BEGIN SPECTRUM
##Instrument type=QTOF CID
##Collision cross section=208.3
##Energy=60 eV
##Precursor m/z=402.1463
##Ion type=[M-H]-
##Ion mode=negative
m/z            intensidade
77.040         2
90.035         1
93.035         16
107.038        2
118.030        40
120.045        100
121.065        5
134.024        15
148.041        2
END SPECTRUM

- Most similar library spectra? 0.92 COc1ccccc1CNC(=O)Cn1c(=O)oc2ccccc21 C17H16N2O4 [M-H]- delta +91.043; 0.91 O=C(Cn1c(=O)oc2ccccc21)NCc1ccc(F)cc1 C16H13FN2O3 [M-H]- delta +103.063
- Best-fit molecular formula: C23H21N3O4
- Note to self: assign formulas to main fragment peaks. 134.024 C7H4NO2-; 121.065 C8H9O-; 120.045 C7H6NO-; 118.030 C7H4NO-; 93.035 C6H5O-
- So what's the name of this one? N-{[6-(2,5-dimethylphenoxy)pyridin-3-yl]methyl}-2-(2-oxo-2,3-dihydro-1,3-benzoxazol-3-yl)acetamide
- Structure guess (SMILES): Cc1ccc(C)c(Oc2ccc(CNC(=O)Cn3c(=O)oc4ccccc43)cn2)c1
